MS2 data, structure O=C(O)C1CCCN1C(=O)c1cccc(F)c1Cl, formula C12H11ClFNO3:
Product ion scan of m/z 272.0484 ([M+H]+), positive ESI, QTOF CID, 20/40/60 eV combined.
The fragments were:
108.9847	12
128.9908	40
156.9870	100
226.0435	19
CCS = 152.5
